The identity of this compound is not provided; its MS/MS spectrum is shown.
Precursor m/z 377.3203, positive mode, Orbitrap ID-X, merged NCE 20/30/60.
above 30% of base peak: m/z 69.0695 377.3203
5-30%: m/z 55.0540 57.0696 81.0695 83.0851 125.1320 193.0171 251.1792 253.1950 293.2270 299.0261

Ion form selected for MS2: [M+H-2H2O]+. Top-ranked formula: C28H44O2. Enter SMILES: CC(C)C(C)C=CC(C)C1CCC2C3=CC4OC45CC(O)CCC5(C)C3CCC21C. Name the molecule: 5,6-Epoxyergosterol.
